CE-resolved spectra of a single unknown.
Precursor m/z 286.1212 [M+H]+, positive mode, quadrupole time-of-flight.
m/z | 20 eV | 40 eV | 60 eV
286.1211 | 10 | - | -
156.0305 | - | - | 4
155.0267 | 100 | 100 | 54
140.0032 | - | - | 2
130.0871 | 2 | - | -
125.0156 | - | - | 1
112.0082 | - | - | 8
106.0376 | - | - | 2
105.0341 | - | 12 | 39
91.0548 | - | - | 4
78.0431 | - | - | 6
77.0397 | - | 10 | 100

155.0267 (C8H8ClO+) rules the low-energy spectrum, and 77.0397 (C6H5+) rules the high-energy one.
FRAGMENTS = 155.0267 C8H8ClO+; 105.0341 C7H5O+; 77.0397 C6H5+
FORMULA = C14H20ClNO3
SMILES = COc1ccc(CN2CC(OC)CC2CO)cc1Cl
